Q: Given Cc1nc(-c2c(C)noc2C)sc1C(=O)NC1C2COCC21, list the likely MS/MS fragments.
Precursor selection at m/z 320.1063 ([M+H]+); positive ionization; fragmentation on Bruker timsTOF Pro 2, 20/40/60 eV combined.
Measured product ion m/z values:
strong (>30%): 320.1072
medium (5-30%): 140.0172 151.0329 193.0438 221.0385
weak (<5%): 98.0063 123.0559 179.0281
